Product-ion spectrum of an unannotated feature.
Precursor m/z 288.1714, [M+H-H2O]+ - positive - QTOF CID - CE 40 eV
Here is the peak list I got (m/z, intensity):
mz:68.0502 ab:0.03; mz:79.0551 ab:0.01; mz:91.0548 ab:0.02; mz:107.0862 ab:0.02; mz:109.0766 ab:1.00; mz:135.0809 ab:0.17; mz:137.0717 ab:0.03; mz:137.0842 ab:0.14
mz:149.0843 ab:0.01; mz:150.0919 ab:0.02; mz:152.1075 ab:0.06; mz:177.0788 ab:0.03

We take [M+H-H2O]+, so the intact neutral weighs 288.1714 + 17.0033 = 305.1747 Da.
Only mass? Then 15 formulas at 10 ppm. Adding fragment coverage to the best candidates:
C13H24FN3O4 -1.3 ppm, 98%
C16H23N3O3 +2.4 ppm, 100%
C10H24N7O2P +5.8 ppm, 98%
Chosen: C16H23N3O3. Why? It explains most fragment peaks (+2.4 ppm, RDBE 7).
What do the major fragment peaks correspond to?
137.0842 C8H11NO+, loss of C8H11N2O
137.0717 C7H9N2O+, loss of C9H13NO
109.0766 C6H9N2+, loss of C10H13NO2
Substructure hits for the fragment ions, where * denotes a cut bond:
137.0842 *c1ccc(C)nc1OCC
The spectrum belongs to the C16H23N3O3 compound CCOc1nc(C)ccc1C(=O)N1CC2OCCN(C)C2C1.
Alternative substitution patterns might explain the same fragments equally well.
